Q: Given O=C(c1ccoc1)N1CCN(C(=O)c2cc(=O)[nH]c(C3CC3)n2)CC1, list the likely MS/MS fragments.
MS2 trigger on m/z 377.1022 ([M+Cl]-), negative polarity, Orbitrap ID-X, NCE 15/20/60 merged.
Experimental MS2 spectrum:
# Large (30-100%)
135.0566 341.1254
# Medium (5-30%)
41.9983 66.0348 160.0522 204.0782
# Small (0-5%)
229.1100
